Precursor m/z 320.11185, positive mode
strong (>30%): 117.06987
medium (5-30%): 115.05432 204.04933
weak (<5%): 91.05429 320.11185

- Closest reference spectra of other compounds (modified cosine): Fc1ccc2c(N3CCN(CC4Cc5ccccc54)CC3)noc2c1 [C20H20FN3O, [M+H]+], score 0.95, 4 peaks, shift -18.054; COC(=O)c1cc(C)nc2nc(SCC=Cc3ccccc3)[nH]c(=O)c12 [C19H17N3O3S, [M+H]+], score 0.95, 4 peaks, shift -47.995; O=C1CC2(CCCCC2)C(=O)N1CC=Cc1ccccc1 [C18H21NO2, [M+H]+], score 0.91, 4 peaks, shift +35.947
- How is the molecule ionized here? [M+H]+
- Which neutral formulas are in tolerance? C15H12F3N5 (+0.3 ppm), C11H18ClN5O4 (-0.5 ppm), C8H20F2N5O2PS (+0.7 ppm); 24 CHNOPSFCl formulas within 5 ppm
- Molecular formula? C15H12F3N5
- Compound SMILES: FC(F)(F)c1cc(NCC2Cc3ccccc32)n2ncnc2n1
- Exam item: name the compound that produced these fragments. N-({bicyclo[4.2.0]octa-1,3,5-trien-7-yl}methyl)-5-(trifluoromethyl)-[1,2,4]triazolo[1,5-a]pyrimidin-7-amine
- Which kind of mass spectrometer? Orbitrap ID-X
- Which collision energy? NCE 30
